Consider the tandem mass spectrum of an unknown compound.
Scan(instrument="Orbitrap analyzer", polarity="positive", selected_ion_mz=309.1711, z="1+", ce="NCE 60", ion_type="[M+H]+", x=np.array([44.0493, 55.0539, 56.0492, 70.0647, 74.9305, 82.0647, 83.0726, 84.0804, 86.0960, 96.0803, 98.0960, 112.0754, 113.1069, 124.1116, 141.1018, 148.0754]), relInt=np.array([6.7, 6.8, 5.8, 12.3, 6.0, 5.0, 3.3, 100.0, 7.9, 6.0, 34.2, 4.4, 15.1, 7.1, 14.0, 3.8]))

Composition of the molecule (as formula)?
C15H21FN4O2
List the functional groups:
lactam, tertiary amine, piperidine, pyrimidine, aryl fluoride
Output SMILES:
O=C1NCCCCC1N1CCC(Oc2ncc(F)cn2)CC1
Which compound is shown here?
3-{4-[(5-fluoropyrimidin-2-yl)oxy]piperidin-1-yl}azepan-2-one
